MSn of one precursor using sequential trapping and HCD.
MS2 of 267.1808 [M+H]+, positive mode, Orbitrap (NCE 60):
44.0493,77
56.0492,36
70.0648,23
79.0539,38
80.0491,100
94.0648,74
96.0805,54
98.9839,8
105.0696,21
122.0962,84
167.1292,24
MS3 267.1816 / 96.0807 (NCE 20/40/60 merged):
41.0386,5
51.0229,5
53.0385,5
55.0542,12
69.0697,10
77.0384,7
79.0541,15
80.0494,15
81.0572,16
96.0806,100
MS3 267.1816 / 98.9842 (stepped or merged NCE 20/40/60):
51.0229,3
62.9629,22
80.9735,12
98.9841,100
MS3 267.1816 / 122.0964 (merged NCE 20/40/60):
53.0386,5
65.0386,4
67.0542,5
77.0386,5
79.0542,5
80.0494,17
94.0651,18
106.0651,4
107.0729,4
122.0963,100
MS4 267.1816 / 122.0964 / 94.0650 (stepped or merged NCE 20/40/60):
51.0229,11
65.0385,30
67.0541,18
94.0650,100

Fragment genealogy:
C13H23N4O2+, minus C7H13N3O2 gives C6H10N+
C13H23N4O2+, minus C5H11N3O2 gives C8H12N+, minus C2H4 gives C6H8N+
Formula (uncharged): C13H22N4O2
Translate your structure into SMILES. CC(C)(C)OC(=O)N1CCCCC(c2cn[nH]n2)C1
